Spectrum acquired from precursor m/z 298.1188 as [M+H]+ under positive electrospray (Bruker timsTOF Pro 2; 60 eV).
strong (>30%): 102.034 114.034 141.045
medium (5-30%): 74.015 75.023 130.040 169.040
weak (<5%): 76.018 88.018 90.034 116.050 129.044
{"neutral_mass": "297.1113", "formula": "C16H15N3O3", "smiles": "CN(C(=O)c1cc(-c2cccc(C#N)c2)no1)C1CC(O)C1"}
